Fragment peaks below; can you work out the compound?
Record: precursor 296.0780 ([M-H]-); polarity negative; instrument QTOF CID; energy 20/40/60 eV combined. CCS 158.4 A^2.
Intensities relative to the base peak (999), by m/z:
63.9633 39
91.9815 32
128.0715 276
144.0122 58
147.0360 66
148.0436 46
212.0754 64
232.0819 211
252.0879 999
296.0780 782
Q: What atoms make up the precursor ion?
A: C11H16F2NO4S-
Q: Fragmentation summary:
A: 252.0879 C10H16F2NO2S-, 212.0754 C10H14NO2S-, 148.0436 C5H10NO2S-, 147.0360 C5H9NO2S-, 144.0122 C5H6NO2S-, 128.0715 C6H10NO2-, 91.9815 CH2NO2S-, 63.9633 O2S-
Q: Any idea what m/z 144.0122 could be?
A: C5H6NO2S-
Q: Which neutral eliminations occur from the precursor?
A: CO2 (carbon dioxide) to 252.0879
Q: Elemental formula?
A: C11H17F2NO4S
Q: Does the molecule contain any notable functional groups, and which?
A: carboxylic acid; sulfonamide; piperidine
Q: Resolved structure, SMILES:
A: O=C(O)C1CCCN(S(=O)(=O)CC2CC(F)(F)C2)C1
